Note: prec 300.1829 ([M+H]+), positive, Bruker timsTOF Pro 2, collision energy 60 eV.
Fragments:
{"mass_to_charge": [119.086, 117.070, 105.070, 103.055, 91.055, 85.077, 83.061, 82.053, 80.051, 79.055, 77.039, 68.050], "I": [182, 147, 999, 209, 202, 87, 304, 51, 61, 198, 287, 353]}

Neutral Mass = 299.1746
Fragments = 105.070 C8H9+; 83.061 C4H7N2+; 68.050 C4H6N+
Diagnostic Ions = 91.055 = benzyl/tropylium; 77.039 = phenyl
Formula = C16H21N5O
Groups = amide; secondary amine; benzene ring; pyrrolidine
Smiles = C(Cc1ccccc1C)C(=O)NC1CNCC1n1ccnn1
